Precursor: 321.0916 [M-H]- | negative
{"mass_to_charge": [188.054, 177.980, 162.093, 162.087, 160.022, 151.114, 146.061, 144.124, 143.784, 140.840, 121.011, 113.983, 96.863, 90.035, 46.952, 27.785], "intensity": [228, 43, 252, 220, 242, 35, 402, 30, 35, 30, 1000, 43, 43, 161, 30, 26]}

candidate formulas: C15H18N2O4S (+0.5 ppm), C11H21ClF2O6 (-1.9 ppm), C18H17F3S (-4.4 ppm), C19H10N6 (+6.8 ppm), C13H17F3N2O2S (+8.1 ppm); 69 CHNOPSFCl formulas within 10 ppm
formula: C15H18N2O4S
name: 2-[(5-methyl-1,2-oxazol-3-yl)methanesulfonyl]-N-(1-phenylethyl)acetamide
smiles: c1(CS(=O)(=O)CC(=O)NC(C)c2ccccc2)cc(C)on1
instrument: Bruker timsTOF Pro 2
collision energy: 60 eV
ccs: 179.6
